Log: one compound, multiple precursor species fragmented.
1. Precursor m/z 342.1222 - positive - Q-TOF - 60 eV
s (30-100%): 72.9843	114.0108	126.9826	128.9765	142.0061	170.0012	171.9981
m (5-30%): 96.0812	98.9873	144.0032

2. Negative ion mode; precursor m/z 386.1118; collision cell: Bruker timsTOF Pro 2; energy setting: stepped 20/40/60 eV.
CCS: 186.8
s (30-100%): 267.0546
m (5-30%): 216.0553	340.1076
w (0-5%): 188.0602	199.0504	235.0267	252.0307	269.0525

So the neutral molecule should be 341.1149 from 342.1222 as [M+H]+, 341.1136 from 386.1118 as [M+HCOO]-.
formula	C15H20ClN3O4
fragments	from the [M+HCOO]- precursor, 340.1076 C15H19ClN3O4-; 267.0546 C12H12ClN2O3-
smiles	CNC(=O)CC1(O)CCCN(C(=O)c2cnc(OC)c(Cl)c2)C1
